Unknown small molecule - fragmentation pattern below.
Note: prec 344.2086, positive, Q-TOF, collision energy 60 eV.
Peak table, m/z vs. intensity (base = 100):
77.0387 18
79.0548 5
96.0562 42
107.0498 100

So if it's [M+H]+, the molecule itself is 344.2086 - 1.0073 = 343.2013 Da.
10 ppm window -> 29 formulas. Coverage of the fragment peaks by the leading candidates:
C18H25N5O2 +1.5 ppm, 100%
C13H26ClN9 +3.9 ppm, 100%
C17H29NO6 +5.3 ppm, 100%
C16H24F3N5 +8.6 ppm, 100%
C13H23F2N9 -9.1 ppm, 100%
Same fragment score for C18H25N5O2 and C13H26ClN9; reported formula C18H25N5O2 (error +1.5 ppm, RDBE 9).
Explaining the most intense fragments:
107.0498 C7H7O+, loss of C11H19N5O; hydroxybenzyl
96.0562 C4H6N3+, loss of C14H20N2O2
79.0548 C6H7+, loss of C12H19N5O2
77.0387 C6H5+, loss of C12H21N5O2; phenyl
The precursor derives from 1-{[4-(cyclohexyloxy)phenyl]methyl}-3-[1-(1H-1,2,4-triazol-3-yl)ethyl]urea (C18H25N5O2), SMILES CC(NC(=O)NCc1ccc(OC2CCCCC2)cc1)c1nc[nH]n1.
